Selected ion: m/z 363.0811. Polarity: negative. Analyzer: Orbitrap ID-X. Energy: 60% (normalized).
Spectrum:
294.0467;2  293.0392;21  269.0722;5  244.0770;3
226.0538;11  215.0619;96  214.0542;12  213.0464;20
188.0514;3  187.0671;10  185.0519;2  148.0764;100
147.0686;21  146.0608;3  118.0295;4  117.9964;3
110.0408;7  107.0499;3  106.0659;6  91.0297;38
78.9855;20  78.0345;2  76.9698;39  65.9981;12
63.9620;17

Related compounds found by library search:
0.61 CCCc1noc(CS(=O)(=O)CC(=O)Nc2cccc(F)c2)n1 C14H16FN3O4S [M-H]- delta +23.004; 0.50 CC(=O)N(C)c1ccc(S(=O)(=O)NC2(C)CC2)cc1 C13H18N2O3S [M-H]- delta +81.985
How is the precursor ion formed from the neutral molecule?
[M-H]-
State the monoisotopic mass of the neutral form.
364.0893
Composition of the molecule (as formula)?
C17H17FN2O4S
Interpreted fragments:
148.0764 C9H10NO-; 147.0686 C9H9NO-; 78.9855 CH3O2S-; 76.9698 CHO2S-; 63.9620 O2S-
2D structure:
CC1(C)Oc2cc(NS(C)(=O)=O)ccc2N(c2ccc(F)cc2)C1=O
